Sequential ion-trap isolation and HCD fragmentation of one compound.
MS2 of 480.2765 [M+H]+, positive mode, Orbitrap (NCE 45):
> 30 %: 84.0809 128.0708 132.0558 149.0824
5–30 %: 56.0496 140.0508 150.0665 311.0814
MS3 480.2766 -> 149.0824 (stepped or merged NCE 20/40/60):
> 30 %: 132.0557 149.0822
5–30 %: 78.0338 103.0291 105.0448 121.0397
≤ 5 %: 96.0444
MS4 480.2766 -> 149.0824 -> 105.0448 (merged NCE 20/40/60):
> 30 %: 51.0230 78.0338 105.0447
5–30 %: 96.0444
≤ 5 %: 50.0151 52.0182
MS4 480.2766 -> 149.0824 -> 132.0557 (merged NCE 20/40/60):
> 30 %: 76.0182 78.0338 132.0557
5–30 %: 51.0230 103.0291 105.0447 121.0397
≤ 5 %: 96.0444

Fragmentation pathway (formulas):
C27H35FN5O2+ -(C20H26FNO2)-> C7H9N4+ -(CH4N2)-> C6H5N2+
C27H35FN5O2+ -(C20H26FNO2)-> C7H9N4+ -(H3N)-> C7H6N3+
Question: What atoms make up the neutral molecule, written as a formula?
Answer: C27H34FN5O2
Question: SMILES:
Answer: C12(C)C=C(F)C(=O)N(C)C1CCC1C2CCC2(C)C(C(=O)NCc3nc4ncccc4[nH]3)CCC12
